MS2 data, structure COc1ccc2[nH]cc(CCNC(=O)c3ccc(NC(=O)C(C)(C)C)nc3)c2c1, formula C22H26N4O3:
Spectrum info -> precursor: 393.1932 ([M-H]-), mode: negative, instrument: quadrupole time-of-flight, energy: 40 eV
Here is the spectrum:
144.0455 / 11,
145.0534 / 31,
148.0526 / 3,
176.0457 / 8,
176.0950 / 8,
177.1032 / 100,
190.1105 / 4,
204.0901 / 4,
220.1094 / 28,
232.1100 / 84,
378.1695 / 13,
393.1941 / 24
